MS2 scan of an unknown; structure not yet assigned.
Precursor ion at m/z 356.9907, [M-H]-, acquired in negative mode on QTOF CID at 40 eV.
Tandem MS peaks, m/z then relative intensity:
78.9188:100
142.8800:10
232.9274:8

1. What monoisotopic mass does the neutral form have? 357.9987
2. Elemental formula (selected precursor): C13H14BrN2O3S-
3. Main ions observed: 232.9274 C7H6BrO2S-; 78.9188 Br-
4. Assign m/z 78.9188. Br-
5. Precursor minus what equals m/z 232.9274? C6H8N2O
6. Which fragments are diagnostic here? 78.9188 = bromide
7. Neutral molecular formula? C13H15BrN2O3S
8. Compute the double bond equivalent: 7
9. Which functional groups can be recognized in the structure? aniline nitrogen, sulfonamide, benzene ring, aryl bromide
10. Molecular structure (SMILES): CCc1onc(C)c1NS(=O)(=O)c1cc(C)ccc1Br
